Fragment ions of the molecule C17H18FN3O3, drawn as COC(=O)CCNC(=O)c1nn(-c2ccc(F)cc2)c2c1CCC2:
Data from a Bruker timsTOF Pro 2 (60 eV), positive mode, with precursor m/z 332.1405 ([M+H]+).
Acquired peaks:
- STRONG [over 30%]: 135.048 229.078
- MEDIUM [5 to 30%]: 95.030 133.045 146.041 160.054 161.061 173.052 185.064 186.065 201.083 227.062
- WEAK [up to 5%]: 122.041 134.042 174.072 200.074
CCS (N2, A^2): 179.3
